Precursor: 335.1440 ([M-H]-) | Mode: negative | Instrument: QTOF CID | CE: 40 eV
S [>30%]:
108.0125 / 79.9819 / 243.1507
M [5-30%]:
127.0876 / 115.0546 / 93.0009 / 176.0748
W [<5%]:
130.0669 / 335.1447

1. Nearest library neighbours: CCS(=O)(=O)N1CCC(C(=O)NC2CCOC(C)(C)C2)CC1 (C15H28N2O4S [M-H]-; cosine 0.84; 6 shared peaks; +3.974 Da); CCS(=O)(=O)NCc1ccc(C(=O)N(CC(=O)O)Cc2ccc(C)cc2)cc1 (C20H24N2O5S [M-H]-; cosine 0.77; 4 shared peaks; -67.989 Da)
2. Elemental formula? C17H24N2O3S
3. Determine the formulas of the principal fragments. 243.1507 C15H19N2O-; 176.0748 C7H14NO2S-; 130.0669 C9H8N-; 127.0876 C6H11N2O-; 115.0546 C9H7-; 108.0125 C2H6NO2S-; 93.0009 C2H5O2S-; 79.9819 H2NO2S-
4. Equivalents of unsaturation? 7
5. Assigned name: N-(2,3-dihydro-1H-inden-1-yl)-1-(ethanesulfonyl)piperidine-4-carboxamide
6. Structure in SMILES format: CCS(=O)(=O)N1CCC(C(=O)NC2CCc3ccccc32)CC1
